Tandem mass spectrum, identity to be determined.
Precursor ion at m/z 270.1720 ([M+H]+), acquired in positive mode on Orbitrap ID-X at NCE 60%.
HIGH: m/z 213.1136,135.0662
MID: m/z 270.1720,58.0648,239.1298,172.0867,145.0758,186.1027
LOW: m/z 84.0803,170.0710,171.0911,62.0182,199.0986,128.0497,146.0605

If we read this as [M+H]+, the neutral should be 270.1720 - 1.0073 = 269.1647 Da.
Got 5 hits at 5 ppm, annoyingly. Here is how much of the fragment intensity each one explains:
C15H19N5 +2.5 ppm, 97%
C11H24FNO5 +3.2 ppm, 63%
C7H23N7O2S +4.9 ppm, 75%
Only C15H19N5 explains m/z 199.0986, assigning it to C11H11N4+; C7H23N7O2S does not.
On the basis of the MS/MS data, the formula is C15H19N5 (+2.5 ppm; 9 rings and double bonds).
Given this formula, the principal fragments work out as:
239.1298 C14H15N4+, loss of methylamine (CH5N)
213.1136 C12H13N4+, loss of C3H7N
172.0867 C10H10N3+, loss of C5H10N2
135.0662 C6H7N4+, loss of C9H13N
58.0648 C3H8N+, loss of C12H12N4
Substructure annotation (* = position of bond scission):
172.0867 *c1cc(-c2ccccc2)nc(N)n1
The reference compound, c1ccccc1-c1cc(N2CCN(C)CC2)nc(N)n1, has the formula C15H19N5.
